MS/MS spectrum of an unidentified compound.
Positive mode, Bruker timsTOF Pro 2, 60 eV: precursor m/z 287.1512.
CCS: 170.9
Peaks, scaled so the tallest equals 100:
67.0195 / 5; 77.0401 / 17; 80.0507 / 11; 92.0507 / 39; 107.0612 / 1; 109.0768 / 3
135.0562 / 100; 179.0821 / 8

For [M+H]+ the neutral molecule weighs 287.1512 - 1.0073 = 286.1439.
Mass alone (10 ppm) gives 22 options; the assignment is C15H18N4O2, error +3.3 ppm, RDBE 9.
Formulas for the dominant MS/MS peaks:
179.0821 C9H11N2O2+, loss of C6H8N2
135.0562 C7H7N2O+, loss of C8H12N2O
109.0768 C6H9N2+, loss of C9H10N2O2
92.0507 C6H6N+, loss of C9H13N3O2
80.0507 C5H6N+, loss of C10H13N3O2
77.0401 C6H5+, loss of C9H14N4O2
Suggested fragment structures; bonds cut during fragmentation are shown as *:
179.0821 *C(=O)c1n[nH]c2c1CC(C)OC2C
135.0562 *C(=O)NCc1ccccn1
109.0768 *NCc1ccccn1
92.0507 *Cc1ccccn1
Output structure CC1Cc2c(C(=O)NCc3ccccn3)n[nH]c2C(C)O1, formula C15H18N4O2.
